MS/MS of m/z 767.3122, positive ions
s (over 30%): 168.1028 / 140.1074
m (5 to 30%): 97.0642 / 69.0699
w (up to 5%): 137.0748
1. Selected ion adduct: [2M+H]+
2. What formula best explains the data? C17H25N3O5S
3. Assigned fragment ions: 168.1028 C9H14NO2+, 140.1074 C8H14NO+, 97.0642 C6H9O+
4. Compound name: 2-(cyclopentylformamido)-N-(4-methanesulfonamido-3-methoxyphenyl)propanamide
5. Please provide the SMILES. COc1cc(NC(=O)C(C)NC(=O)C2CCCC2)ccc1NS(C)(=O)=O
6. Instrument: Bruker timsTOF Pro 2
7. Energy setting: 60 eV
8. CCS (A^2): 272.7
